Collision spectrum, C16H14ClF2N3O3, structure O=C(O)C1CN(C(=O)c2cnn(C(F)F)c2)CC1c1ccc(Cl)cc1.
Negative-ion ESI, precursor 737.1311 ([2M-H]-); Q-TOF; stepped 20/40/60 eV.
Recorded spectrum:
msms = [
    (120.021, 3, "C5H2N3O-"),
    (151.032, 12),
    (160.033, 14, "C5H4F2N3O-"),
    (368.062, 100, "C16H13ClF2N3O3-")
]
